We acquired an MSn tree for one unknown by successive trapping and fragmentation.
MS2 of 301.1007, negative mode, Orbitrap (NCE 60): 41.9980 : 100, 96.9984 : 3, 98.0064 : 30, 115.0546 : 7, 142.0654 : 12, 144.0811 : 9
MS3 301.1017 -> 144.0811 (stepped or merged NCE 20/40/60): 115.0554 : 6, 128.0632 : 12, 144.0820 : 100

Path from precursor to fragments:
C16H17N2O2S- -(C6H7NO2S)-> C10H10N-
- So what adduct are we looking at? [M-H]-
- Neutral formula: C16H18N2O2S
- Report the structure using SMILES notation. c12ccccc1CC(CNC(=O)Nc1cccs1)(OC)C2
